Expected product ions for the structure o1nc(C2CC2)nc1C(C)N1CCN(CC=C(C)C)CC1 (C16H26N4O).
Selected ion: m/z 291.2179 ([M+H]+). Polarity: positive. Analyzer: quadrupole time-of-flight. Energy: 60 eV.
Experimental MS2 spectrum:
mz	rel. int.	ion
84.081	100	C5H10N+
113.108	72	C6H13N2+
84.068	29	C4H8N2+
69.070	24	C5H9+
70.066	20	C4H8N+
83.061	17	C4H7N2+
97.076	12	C5H9N2+
111.092	11	C6H11N2+
98.084	10	C5H10N2+
122.097	10	C8H12N+
123.093	10	C7H11N2+
68.050	10	C4H6N+
CCS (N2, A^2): 175.1
